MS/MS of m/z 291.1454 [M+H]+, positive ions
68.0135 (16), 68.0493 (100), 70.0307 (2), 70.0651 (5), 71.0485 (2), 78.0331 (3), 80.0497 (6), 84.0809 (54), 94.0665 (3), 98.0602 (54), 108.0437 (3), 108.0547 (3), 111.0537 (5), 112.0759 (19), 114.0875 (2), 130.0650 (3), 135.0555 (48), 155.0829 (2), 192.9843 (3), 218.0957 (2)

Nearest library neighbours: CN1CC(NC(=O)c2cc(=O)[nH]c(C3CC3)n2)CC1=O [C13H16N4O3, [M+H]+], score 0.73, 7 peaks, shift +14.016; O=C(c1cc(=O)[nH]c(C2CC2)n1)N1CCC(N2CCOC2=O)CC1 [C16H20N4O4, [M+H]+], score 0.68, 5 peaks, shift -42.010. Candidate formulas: C14H18N4O3 (+0.8 ppm), C9H21F3N4OS (-2.4 ppm), C8H19N8O2P (+4.4 ppm), C14H21ClF2N2 (+6.9 ppm), C12H15FN8 (-7.7 ppm); 18 CHNOPSFCl formulas within 10 ppm. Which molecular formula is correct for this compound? C14H18N4O3. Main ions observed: 135.0555 C7H7N2O+; 112.0759 C6H10NO+; 98.0602 C5H8NO+; 84.0809 C5H10N+; 80.0497 C5H6N+; 70.0651 C4H8N+; 68.0493 C4H6N+; 68.0135 C3H2NO+. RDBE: 8. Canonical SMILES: CN1C(=O)CCC1CNC(=O)c1cc(=O)[nH]c(C2CC2)n1. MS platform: Bruker timsTOF Pro 2. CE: 60 eV. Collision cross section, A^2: 164.4.
